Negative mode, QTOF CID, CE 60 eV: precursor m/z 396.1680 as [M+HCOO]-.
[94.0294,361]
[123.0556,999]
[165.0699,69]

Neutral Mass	351.1695
Formula	C19H21N5O2
Fragments	123.0556 C6H7N2O-, 94.0294 C5H4NO-
Smiles	CC(=O)NCc1cc(OC2CCN(c3ccc(C#N)c(C)n3)C2)ccn1
